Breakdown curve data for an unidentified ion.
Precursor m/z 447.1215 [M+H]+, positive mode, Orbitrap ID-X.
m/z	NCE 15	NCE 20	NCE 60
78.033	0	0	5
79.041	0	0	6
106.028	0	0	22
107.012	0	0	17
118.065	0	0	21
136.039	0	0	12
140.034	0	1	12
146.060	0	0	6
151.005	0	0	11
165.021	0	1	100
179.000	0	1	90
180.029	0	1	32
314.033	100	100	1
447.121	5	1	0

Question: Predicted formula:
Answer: C24H19ClN4O3
Question: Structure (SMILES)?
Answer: O=C(Cn1cccc(-c2nc(-c3ccc(Cl)cc3)no2)c1=O)N1CCCc2ccccc21
